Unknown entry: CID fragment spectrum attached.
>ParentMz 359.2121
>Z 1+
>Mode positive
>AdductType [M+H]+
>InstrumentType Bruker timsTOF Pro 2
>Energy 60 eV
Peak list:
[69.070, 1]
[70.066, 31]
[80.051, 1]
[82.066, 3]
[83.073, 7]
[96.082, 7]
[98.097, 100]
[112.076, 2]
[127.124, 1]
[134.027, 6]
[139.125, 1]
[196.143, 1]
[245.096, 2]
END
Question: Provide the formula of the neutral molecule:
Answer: C16H30N4O3S
Question: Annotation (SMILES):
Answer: CC1CN(C(=O)CN2CCCS2(=O)=O)CCN1C1CCN(C)CC1
